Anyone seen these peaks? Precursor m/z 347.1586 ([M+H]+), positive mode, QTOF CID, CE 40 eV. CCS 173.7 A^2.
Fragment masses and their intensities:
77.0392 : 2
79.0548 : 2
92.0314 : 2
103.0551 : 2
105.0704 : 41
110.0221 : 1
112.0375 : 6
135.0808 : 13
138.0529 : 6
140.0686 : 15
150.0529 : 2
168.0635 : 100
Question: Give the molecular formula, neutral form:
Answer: C16H21F3N2O3
Question: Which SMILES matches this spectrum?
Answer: N(Cc1cccc(C)c1OC)C(=O)C1COCCN1CC(F)(F)F
